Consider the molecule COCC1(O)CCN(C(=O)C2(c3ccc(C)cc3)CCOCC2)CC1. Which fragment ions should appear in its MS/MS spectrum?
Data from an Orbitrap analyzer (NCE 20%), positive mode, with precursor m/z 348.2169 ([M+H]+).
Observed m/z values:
{"peakList": [[96.081, 4], [105.070, 2], [128.107, 15], [131.086, 3], [146.118, 7], [157.101, 3], [175.112, 100], [330.206, 3], [348.217, 14]]}
